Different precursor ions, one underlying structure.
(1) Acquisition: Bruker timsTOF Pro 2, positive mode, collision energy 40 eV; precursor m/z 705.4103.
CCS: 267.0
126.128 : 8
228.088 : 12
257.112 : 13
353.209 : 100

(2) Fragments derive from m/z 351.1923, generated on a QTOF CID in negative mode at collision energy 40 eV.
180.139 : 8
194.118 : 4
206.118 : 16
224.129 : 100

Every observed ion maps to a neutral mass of 352.2015 from 705.4103 as [2M+H]+, 352.1996 from 351.1923 as [M-H]-.
Provide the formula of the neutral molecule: C18H28N2O5. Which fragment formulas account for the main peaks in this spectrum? from the [M-H]- precursor, 224.129 C12H18NO3-; 206.118 C12H16NO2-; 194.118 C11H16NO2-; 180.139 C11H18NO-. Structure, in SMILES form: CC1CCC(N2CC(C(=O)N3CCOC(CC(=O)O)C3)CC2=O)CC1.
